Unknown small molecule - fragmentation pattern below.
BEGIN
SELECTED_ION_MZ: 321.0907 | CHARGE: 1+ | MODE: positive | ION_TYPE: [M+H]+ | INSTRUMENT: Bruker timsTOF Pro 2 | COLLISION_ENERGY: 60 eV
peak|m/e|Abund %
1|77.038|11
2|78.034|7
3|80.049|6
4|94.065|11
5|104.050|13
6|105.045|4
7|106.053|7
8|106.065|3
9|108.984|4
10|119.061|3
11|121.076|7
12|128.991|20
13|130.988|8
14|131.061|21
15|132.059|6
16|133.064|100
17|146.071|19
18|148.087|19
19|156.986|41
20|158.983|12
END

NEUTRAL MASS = 320.0840
PRECURSOR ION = C15H15ClFN4O+
FRAGMENTS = 156.986 C7H3ClFO+; 148.087 C8H10N3+; 146.071 C8H8N3+; 131.061 C8H7N2+; 128.991 C6H3ClF+; 106.053 C6H6N2+; 104.050 C7H6N+; 77.038 C6H5+
DIAGNOSTIC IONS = 77.038 = phenyl
FORMULA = C15H14ClFN4O
RDBE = 10
GROUPS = amide, aniline nitrogen, benzene ring, pyrrolidine, aryl fluoride, aryl chloride
SMILES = Nc1ccc(C2CCCN2C(=O)c2c(F)cccc2Cl)nn1
